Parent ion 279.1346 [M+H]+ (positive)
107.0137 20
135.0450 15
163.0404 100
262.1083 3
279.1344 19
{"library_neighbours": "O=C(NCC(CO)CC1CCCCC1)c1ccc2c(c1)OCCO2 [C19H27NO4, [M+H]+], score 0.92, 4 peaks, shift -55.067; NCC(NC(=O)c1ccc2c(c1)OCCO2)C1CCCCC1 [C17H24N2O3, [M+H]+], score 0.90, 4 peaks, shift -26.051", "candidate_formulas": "C14H18N2O4 (+2.4 ppm), C12H20F2N2OS (+3.2 ppm), C12H15FN6O (-6.5 ppm), C11H22N2O4S (-9.7 ppm); 20 CHNOPSFCl formulas within 10 ppm", "formula": "C14H18N2O4", "fragments": "163.0404 C9H7O3+; 135.0450 C8H7O2+; 107.0137 C6H3O2+", "rdbe": "7", "groups": "amide; primary amine; benzene ring; morpholine", "smiles": "NCC1CN(C(=O)c2ccc3c(c2)OCCO3)CCO1", "instrument": "Bruker timsTOF Pro 2", "collision_energy": "stepped 20/40/60 eV", "ccs": "165.8"}
